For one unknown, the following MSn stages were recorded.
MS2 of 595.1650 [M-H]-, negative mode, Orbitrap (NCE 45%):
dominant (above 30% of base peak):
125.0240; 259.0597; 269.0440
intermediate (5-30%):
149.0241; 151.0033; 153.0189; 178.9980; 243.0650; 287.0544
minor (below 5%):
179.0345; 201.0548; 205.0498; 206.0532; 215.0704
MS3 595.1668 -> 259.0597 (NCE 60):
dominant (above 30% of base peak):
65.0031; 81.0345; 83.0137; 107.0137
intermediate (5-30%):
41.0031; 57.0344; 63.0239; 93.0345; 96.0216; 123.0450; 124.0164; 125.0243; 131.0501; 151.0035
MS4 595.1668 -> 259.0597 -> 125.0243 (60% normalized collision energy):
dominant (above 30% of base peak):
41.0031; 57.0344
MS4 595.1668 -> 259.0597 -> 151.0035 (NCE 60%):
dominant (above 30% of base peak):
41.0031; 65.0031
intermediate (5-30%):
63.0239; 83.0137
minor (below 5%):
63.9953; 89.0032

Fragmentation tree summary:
C27H31O15- -(C13H20O10)-> C14H11O5- -(C8H6O2)-> C6H5O3-
C27H31O15- -(C13H20O10)-> C14H11O5- -(C7H8O)-> C7H3O4-
1. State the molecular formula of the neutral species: C27H32O15
2. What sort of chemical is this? Flavonoids / Flavonoid glycosides
3. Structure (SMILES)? CC1OC(OCC2OC(Oc3cc(O)cc4c3C(=O)C(O)(Cc3ccc(O)cc3)O4)C(O)C(O)C2O)C(O)C(O)C1O
